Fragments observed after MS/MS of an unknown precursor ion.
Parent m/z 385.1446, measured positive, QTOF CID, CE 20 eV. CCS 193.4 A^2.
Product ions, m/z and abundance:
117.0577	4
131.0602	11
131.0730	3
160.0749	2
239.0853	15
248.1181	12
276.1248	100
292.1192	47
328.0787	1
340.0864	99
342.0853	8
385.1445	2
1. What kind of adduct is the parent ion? [M+H]+
2. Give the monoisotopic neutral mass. 384.1368
3. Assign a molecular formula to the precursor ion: C18H21N6O2S+
4. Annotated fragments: 340.0864 C16H14N5O2S+; 276.1248 C16H14N5+; 239.0853 C11H15N2O2S+
5. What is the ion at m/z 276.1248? C16H14N5+
6. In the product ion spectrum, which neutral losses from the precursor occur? C2H7N (dimethylamine or ethylamine) to 340.0864
7. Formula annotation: C18H20N6O2S
8. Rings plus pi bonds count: 12
9. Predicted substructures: aniline nitrogen, sulfonamide, benzene ring
10. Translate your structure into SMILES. CN(C)S(=O)(=O)c1ccc2c(c1)CCN2Cc1nnnn1-c1ccccc1
